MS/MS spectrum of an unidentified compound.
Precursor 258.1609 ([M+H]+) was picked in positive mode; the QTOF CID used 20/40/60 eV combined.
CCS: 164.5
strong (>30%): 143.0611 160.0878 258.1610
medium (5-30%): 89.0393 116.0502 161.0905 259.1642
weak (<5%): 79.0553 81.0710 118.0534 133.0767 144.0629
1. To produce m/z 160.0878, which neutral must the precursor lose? C6H10O
2. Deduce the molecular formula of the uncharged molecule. C15H19N3O
3. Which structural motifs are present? alcohol; benzene ring; pyrimidine
4. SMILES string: Cc1ccc2c(NC3CCC(O)CC3)ncnc2c1
